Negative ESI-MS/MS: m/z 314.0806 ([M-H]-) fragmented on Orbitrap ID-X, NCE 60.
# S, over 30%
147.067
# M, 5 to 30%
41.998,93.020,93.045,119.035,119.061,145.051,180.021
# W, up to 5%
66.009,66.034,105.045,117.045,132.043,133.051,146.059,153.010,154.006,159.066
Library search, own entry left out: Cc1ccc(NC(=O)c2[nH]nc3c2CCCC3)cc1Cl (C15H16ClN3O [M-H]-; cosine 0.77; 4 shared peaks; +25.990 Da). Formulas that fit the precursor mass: C13H18FN3OS2 (+1.1 ppm), C10H14ClF4N5 (+1.6 ppm), C15H14ClN5O (-2.6 ppm), C10H16F3N3O3S (+4.5 ppm); 31 CHNOPSFCl formulas within 5 ppm. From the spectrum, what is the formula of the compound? C15H14ClN5O. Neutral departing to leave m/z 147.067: C8H6ClNO. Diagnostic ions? 41.998 = cyanate. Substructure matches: amide, benzene ring, pyrimidine, aryl chloride. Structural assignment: O=C(NCCCc1cnc2ncnn2c1)c1cccc(Cl)c1.
